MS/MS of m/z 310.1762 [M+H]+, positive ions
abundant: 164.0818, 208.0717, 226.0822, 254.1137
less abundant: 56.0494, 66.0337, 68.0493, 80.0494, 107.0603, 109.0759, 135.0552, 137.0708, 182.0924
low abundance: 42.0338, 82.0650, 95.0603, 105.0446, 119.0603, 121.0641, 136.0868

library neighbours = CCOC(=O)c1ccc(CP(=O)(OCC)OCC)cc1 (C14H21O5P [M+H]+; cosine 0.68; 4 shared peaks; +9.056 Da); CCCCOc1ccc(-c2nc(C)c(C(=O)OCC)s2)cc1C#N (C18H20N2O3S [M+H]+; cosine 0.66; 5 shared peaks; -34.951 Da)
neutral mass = 309.1689
formula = C15H23N3O4
precursor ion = C15H24N3O4+
groups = ester; carbamate; pyrazole
smiles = CCOC(=O)c1nn(C)c2c1CN(C(=O)OC(C)(C)C)CC2
instrument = Orbitrap ID-X, MSn scans merged into one pseudo-MS2
collision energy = NCE 15/20/40/60 merged
